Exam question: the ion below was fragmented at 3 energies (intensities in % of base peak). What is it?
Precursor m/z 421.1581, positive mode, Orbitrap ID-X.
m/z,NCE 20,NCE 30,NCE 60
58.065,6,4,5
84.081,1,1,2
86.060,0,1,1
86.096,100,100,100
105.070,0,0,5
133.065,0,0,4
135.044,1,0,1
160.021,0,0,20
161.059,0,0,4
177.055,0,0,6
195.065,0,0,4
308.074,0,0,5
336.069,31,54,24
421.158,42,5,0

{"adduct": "[M+H]+", "formula": "C24H24N2O3S", "name": "SZL P1-41", "smiles": "CCc1cc2c(=O)c(-c3nc4ccccc4s3)coc2c(CN2CCCCC2)c1O"}
